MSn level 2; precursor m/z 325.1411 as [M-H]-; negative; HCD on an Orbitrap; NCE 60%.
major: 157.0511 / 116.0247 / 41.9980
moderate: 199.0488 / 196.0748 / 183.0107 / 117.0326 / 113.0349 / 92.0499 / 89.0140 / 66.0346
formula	C16H18N6O2
fragments	199.0488 C9H5N5O-, 157.0511 C8H5N4-, 117.0326 C6H3N3-, 116.0247 C6H2N3-, 41.9980 CNO-
diagnostic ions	41.9980 = cyanate
groups	amide; pyridine
smiles	CC(C)NC(=O)Cc1nnc2cc(-c3nc(C4CC4)no3)ccn12
name	2-[7-(3-CYCLOPROPYL-1,2,4-OXADIAZOL-5-YL)-[1,2,4]TRIAZOLO[4,3-A]PYRIDIN-3-YL]-N-(PROPAN-2-YL)ACETAMIDE
